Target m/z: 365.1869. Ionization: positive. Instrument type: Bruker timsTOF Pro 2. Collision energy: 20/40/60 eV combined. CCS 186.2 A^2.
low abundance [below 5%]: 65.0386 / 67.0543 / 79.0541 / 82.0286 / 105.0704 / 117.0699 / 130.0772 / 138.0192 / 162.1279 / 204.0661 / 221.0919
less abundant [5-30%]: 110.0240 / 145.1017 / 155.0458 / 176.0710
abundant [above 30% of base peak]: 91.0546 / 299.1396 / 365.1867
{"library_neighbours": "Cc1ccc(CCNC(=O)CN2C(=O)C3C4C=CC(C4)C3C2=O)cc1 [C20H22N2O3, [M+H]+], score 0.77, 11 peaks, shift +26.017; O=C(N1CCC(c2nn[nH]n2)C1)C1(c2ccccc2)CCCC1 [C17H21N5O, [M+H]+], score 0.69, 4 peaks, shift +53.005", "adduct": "[M+H]+", "formula": "C22H24N2O3", "smiles": "O=C(CN1C(=O)C2C3C=CC(C3)C2C1=O)NCC1(c2ccccc2)CCC1"}
